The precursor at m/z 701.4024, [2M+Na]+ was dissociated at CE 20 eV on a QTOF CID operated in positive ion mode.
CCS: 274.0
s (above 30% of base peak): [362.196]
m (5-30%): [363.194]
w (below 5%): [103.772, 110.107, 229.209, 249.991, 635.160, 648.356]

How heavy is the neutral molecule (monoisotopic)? 339.2059. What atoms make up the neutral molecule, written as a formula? C19H25N5O. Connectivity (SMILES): C(C(=O)N1CCN(c2ccccc2)CC1)N1CCc2c(ncn2C)C1.
